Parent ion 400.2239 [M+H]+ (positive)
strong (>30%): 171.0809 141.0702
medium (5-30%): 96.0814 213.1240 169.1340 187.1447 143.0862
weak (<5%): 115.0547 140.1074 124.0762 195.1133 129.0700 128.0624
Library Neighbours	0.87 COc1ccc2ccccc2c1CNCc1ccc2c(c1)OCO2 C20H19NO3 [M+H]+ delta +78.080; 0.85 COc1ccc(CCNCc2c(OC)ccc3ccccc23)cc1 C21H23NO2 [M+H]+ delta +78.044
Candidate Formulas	C22H29N3O4 (+2.0 ppm), C20H26FN7O (-4.2 ppm), C21H32F2NO2P (+6.9 ppm), C18H31FN5O2P (-8.3 ppm), C14H30FN5O7 (+9.3 ppm); 65 CHNOPSFCl formulas within 10 ppm
Formula	C22H29N3O4
Groups	amide; alcohol; methoxy; urea; benzene ring; piperidine
Smiles	COc1ccc2ccccc2c1CNC(=O)N1CCCC(O)(CC(=O)N(C)C)C1
Name	3-[(dimethylcarbamoyl)methyl]-3-hydroxy-N-[(2-methoxynaphthalen-1-yl)methyl]piperidine-1-carboxamide
Instrument	Bruker timsTOF Pro 2
Collision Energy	40 eV
Ccs	190.0
